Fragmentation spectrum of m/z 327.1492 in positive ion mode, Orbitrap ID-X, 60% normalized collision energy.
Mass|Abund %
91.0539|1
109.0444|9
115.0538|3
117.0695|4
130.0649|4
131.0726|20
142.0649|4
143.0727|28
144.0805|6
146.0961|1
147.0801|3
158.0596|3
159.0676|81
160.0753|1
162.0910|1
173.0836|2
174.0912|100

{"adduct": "[M+H]+", "neutral_mass": "326.1431", "precursor_ion": "C19H20FN2O2+", "fragments": "174.0912 C11H12NO+; 159.0676 C10H9NO+; 143.0727 C10H9N+", "diagnostic_ions": "130.0649 = indolylmethyl (quinolinium); 109.0444 = fluorobenzyl", "formula": "C19H19FN2O2", "rdbe": "11", "groups": "amide, methoxy, benzene ring, indole, aryl fluoride", "smiles": "COc1ccc2[nH]cc(CCNC(=O)Cc3ccc(F)cc3)c2c1"}
